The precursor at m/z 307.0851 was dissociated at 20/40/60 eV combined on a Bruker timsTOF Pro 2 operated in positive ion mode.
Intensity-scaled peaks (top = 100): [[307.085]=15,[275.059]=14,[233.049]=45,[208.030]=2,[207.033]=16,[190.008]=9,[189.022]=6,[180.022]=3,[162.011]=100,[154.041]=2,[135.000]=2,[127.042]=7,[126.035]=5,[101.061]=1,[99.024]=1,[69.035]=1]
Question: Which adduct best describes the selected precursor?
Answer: [M+H]+
Question: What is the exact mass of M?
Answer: 306.0771
Question: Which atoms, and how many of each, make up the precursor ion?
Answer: C15H16ClN2O3+
Question: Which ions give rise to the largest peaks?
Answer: 275.059 C14H12ClN2O2+; 233.049 C12H10ClN2O+; 207.033 C10H8ClN2O+; 190.008 C10H5ClNO+; 189.022 C10H6ClN2+; 162.011 C9H5ClN+; 127.042 C9H5N+; 126.035 C9H4N+
Question: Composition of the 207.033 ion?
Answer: C10H8ClN2O+
Question: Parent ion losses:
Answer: CH4O (methanol) to 275.059
Question: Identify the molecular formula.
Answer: C15H15ClN2O3
Question: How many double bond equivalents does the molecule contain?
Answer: 9
Question: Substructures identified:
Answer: ester, amide, methoxy, benzene ring, pyridine, aryl chloride
Question: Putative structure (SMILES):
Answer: COC(=O)CC(C)NC(=O)c1ccc2ccc(Cl)cc2n1
